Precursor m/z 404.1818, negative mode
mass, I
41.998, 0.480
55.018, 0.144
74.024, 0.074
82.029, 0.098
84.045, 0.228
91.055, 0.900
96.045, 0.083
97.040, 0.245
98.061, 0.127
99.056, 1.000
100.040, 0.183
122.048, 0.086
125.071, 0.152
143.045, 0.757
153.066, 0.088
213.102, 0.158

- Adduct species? [M-H]-
- What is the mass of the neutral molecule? 405.1900
- Candidate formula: C20H27N3O6
- Write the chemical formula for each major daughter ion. 143.045 C5H7N2O3-; 99.056 C4H7N2O-; 97.040 C4H5N2O-; 91.055 C7H7-; 41.998 CNO-
- What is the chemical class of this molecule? Amino acids, peptides, and analogues
- Elucidated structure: CCOC(=O)C(CCc1ccccc1)NC(C)C(=O)N1C(=O)N(C)CC1C(=O)O
- Any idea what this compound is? imidapril
- Instrument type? Orbitrap ID-X
- Collision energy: NCE 60%
